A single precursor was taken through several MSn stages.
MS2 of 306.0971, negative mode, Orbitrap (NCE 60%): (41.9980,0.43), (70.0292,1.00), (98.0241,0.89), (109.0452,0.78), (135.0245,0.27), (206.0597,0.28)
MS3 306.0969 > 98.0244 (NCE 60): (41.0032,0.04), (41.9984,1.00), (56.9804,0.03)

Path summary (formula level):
C16H17FNO2S- -(C12H13FS)-> C4H4NO2-
adduct: [M-H]-
formula: C16H18FNO2S
smiles: CC(O)(CNC(=O)Cc1ccc(F)cc1)Cc1ccsc1
